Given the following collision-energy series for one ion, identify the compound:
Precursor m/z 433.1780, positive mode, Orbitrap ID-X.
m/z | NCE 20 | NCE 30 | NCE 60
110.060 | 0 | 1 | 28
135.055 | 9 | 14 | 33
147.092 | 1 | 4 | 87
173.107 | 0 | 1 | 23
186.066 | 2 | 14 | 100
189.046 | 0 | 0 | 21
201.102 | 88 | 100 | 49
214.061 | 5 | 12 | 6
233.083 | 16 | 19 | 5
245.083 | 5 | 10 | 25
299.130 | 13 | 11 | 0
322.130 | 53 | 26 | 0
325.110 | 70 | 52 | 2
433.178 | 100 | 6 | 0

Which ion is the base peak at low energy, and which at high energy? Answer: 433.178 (C23H22FN6O2+) and 186.066 (C10H8N3O+), respectively.
In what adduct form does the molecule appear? [M+H]+
Label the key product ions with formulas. 325.110 C17H14FN4O2+, 322.130 C17H16N5O2+, 299.130 C16H16FN4O+, 245.083 C12H10FN4O+, 214.061 C11H8N3O2+, 201.102 C12H13N2O+, 186.066 C10H8N3O+, 173.107 C11H13N2+
Neutral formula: C23H21FN6O2
What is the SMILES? Cc1cccc(NC(=O)C2CCCN(c3ncnc4onc(-c5ccc(F)cc5)c34)C2)n1
What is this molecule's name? 1-[3-(4-fluorophenyl)-[1,2]oxazolo[5,4-d]pyrimidin-4-yl]-N-(6-methylpyridin-2-yl)piperidine-3-carboxamide
